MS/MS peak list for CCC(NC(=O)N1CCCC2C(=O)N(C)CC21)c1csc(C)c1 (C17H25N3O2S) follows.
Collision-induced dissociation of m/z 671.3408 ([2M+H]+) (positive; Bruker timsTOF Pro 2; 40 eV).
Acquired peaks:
67.0554 (59, C5H7+), 139.0580 (963, C8H11S+), 155.1185 (999, C8H15N2O+), 181.0982 (419, C9H13N2O2+), 198.1243 (775, C9H16N3O2+)
Ion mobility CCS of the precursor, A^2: 248.6
